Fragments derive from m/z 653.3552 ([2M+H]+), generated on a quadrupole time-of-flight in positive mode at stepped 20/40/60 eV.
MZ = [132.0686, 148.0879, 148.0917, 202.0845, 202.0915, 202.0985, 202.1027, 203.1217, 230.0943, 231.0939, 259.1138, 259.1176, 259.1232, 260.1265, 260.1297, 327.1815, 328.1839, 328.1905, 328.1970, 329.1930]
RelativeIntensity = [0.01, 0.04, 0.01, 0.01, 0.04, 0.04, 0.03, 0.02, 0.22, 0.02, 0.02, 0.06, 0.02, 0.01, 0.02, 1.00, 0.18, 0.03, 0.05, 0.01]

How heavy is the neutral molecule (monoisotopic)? 326.1743
Neutral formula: C18H22N4O2
Identify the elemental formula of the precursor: C36H45N8O4+
Label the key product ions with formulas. 327.1815 C18H23N4O2+; 259.1176 C13H15N4O2+; 230.0943 C12H12N3O2+; 202.0985 C11H12N3O+; 148.0879 C8H10N3+
Structure, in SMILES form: Cc1nc2cc(NC(=O)C3CC(=O)N(C4CCCC4)C3)ccc2[nH]1
